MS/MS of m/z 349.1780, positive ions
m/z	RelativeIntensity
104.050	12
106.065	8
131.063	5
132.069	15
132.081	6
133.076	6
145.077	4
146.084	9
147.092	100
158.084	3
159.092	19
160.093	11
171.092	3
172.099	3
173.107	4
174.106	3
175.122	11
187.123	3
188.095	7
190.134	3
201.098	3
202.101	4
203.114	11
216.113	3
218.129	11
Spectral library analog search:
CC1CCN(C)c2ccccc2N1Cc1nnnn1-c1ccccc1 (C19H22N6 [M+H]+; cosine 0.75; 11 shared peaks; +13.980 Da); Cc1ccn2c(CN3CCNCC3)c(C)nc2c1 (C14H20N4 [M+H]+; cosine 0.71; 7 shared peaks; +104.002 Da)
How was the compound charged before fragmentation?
[M+H]+
Give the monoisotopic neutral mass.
348.1699
Which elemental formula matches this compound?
C19H20N6O
Which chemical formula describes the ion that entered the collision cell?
C19H21N6O+
Identify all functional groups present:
amide; aniline nitrogen; benzene ring
Q: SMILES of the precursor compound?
CC(C(=O)N1CCN(C)c2ccccc21)n1nnc(-c2ccccc2)n1
MS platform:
Bruker timsTOF Pro 2
Energy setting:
40 eV
Collision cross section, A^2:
180.3
